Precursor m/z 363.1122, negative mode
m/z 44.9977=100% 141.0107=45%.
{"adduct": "[M+HCOO]-", "neutral_mass": "318.1135", "formula": "C17H19ClN2O2", "smiles": "Cc1cc(Cl)ccc1OCCCC(=O)NCc1cccnc1", "instrument": "Orbitrap ID-X", "collision_energy": "NCE 20"}
